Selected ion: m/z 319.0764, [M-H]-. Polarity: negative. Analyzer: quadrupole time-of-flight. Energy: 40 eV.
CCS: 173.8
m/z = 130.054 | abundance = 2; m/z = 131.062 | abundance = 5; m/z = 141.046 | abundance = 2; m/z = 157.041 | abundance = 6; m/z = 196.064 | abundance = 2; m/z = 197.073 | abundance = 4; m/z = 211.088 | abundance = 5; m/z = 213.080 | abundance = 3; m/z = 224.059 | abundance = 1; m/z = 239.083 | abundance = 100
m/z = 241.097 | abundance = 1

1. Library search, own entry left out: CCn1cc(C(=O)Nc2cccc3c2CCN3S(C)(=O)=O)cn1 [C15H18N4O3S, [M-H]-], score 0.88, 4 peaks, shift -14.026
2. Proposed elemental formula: C15H16N2O4S
3. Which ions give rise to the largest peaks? 239.083 C14H11N2O2-, 157.041 C9H5N2O-, 131.062 C8H7N2-
4. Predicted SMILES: Cc1occc1C(=O)Nc1cccc2c1CCN2S(C)(=O)=O
